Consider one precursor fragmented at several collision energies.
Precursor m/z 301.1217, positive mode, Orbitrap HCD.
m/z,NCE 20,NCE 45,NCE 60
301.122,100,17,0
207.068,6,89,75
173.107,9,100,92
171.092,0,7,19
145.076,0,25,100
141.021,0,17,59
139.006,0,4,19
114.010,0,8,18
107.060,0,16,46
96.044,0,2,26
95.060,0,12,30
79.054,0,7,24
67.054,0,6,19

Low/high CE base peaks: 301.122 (C16H18ClN4+) / 145.076 (C9H9N2+).
Precursor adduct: [M+H]+. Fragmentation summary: 207.068 C11H12ClN2+, 173.107 C11H13N2+, 171.092 C11H11N2+, 145.076 C9H9N2+, 141.021 C6H6ClN2+, 139.006 C6H4ClN2+, 114.010 C5H5ClN+, 107.060 C6H7N2+. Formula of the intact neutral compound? C16H17ClN4. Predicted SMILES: Clc1cnccc1N1CCC2CN(c3ccccn3)CC21.
